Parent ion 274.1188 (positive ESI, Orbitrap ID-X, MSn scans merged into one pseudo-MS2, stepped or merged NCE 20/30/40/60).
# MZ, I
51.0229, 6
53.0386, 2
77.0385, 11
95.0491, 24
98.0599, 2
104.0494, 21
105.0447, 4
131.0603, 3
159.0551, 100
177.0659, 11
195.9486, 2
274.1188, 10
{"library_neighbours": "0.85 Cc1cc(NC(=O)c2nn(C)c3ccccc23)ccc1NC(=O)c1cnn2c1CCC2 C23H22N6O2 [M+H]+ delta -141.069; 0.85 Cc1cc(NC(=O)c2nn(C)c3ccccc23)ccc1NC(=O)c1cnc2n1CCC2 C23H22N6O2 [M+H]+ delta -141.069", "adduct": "[M+H]+", "formula": "C14H15N3O3", "smiles": "Cn1nc(C(=O)N2CCC(C(=O)O)C2)c2ccccc21"}
